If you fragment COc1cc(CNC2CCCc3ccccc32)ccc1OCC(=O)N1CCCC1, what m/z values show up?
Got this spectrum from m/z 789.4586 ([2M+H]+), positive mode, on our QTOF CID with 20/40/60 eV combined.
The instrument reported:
# Abundant (>30%)
248.129, 395.234
# Less abundant (5-30%)
112.076, 265.155
# Low abundance (<5%)
789.458, 84.081, 131.086
CCS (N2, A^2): 281.5
